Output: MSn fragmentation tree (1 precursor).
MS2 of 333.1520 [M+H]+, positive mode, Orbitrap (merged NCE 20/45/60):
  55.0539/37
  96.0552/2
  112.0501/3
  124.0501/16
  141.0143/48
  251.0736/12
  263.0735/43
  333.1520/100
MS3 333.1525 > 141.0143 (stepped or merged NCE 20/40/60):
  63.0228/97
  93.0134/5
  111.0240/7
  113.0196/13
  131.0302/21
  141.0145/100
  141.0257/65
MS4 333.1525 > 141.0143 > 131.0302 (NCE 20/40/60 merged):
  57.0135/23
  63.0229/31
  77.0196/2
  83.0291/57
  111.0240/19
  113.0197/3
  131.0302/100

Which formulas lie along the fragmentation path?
C17H19F2N4O+ -(C10H16N4)-> C7H3F2O+
{"formula": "C17H18F2N4O", "smiles": "Fc1ccc(F)cc1C(=O)Nc1cnc(N2CCCCCC2)nc1", "name": "N-[2-(AZEPAN-1-YL)PYRIMIDIN-5-YL]-2,5-DIFLUOROBENZAMIDE"}
